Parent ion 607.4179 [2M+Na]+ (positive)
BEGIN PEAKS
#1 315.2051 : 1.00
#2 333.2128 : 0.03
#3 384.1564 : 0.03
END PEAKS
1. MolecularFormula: C17H28N2O2
2. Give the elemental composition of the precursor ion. C34H56N4NaO4+
3. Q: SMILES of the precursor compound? CC(C)c1[nH]ccc1C(=O)NCC(C)(C)C1(O)CCCC1
4. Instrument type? Bruker timsTOF Pro 2
5. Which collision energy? 40 eV
6. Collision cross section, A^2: 243.9
